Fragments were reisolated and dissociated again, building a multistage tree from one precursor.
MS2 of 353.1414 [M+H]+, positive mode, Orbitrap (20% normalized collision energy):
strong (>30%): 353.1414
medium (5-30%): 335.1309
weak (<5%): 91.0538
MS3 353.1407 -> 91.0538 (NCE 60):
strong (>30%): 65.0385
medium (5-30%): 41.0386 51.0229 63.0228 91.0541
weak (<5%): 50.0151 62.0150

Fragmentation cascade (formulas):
C21H22ClN2O+ -(C14H15ClN2O)-> C7H7+
Question: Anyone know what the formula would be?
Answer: C21H21ClN2O
Question: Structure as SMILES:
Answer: C1(O)(c2cc3ccccc3nc2Cl)CCN(Cc2ccccc2)CC1
